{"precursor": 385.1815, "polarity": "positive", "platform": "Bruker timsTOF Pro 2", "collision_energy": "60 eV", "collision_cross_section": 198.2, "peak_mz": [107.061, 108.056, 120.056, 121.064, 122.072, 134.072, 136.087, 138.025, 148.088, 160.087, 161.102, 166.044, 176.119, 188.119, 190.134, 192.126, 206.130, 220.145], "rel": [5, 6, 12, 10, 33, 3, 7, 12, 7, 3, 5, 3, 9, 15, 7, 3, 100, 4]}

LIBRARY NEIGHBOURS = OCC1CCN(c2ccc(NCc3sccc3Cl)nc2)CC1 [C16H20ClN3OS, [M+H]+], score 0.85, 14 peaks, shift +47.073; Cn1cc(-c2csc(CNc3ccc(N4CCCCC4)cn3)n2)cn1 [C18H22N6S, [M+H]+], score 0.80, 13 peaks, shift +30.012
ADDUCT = [M+H]+
FORMULA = C19H24N6OS
PRECURSOR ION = C19H25N6OS+
GROUPS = alcohol; pyridine; piperidine; pyrazole; thiazole
SMILES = C1(CO)CCN(c2ccc(NCc3nc(-c4cnn(C)c4)cs3)nc2)CC1
